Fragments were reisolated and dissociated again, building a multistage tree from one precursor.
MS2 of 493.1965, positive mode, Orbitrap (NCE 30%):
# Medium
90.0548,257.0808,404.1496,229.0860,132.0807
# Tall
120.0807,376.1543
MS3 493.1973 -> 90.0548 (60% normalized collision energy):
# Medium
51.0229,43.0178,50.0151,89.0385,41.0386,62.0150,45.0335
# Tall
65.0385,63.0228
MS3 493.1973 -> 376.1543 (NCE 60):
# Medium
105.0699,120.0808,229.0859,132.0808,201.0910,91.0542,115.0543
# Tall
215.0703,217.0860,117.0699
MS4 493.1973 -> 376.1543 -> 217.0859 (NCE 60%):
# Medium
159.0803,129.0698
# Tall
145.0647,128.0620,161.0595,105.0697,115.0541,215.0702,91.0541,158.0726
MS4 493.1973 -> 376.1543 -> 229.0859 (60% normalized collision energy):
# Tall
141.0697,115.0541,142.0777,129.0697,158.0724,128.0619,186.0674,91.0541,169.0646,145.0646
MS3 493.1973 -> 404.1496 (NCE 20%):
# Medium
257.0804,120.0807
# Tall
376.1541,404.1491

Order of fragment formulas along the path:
C27H29N2O7+ -(C24H21NO5)-> C3H8NO2+
C27H29N2O7+ -(C4H7NO3)-> C23H22NO4+ -(C10H9NO)-> C13H13O3+
C27H29N2O7+ -(C4H7NO3)-> C23H22NO4+ -(C9H9NO)-> C14H13O3+
C27H29N2O7+ -(C3H7NO2)-> C24H22NO5+
Q: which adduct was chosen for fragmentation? [M+H]+
What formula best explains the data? C27H28N2O7
2D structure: Cc1cc(OCC(=O)NC(Cc2ccccc2)C(=O)NCCC(=O)O)c2c3c(c(=O)oc2c1)CCC3
Can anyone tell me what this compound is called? EiM07-17368
